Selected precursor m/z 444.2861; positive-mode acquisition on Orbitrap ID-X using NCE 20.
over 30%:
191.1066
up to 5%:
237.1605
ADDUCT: [M+H]+
FORMULA: C25H37N3O4
FRAGMENTS: 191.1066 C12H15O2+
SMILES: CCOc1cc2c(cc1CNC(=O)N1CCC(CC(=O)NC3CCCC3)CC1)OC(C)C2
